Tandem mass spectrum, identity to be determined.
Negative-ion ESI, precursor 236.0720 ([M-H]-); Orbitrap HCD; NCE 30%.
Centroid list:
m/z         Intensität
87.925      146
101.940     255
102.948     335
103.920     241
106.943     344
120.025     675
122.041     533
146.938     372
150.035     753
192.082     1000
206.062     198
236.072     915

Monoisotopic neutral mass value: 237.0801
Precursor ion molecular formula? C12H11FNO3-
Label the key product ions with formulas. 206.062 C11H9FNO2-; 192.082 C11H11FNO-; 122.041 C7H5FN-; 120.025 C7H3FN-
What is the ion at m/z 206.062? C11H9FNO2-
Which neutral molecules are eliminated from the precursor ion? CH2O (formaldehyde) to 206.062, CO2 (carbon dioxide) to 192.082
Anyone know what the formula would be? C12H12FNO3
Compute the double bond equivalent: 7
Present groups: carboxylic acid, lactam, benzene ring, aryl fluoride
Canonical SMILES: C1C(C(=O)O)CC(=O)N1Cc1cccc(F)c1
